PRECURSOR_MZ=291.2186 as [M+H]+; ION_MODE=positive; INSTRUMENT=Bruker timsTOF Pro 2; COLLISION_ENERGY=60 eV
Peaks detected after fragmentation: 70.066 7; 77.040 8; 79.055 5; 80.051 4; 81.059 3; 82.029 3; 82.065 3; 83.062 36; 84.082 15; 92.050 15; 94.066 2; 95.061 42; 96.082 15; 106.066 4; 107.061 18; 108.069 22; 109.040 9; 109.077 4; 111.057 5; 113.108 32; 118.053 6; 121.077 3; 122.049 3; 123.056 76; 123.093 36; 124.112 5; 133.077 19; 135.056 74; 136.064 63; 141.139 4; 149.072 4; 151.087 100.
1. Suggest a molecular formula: C16H26N4O
2. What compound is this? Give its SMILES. Cc1n[nH]c(C(C)C)c1C(=O)N1CCC(N2CCCC2)C1
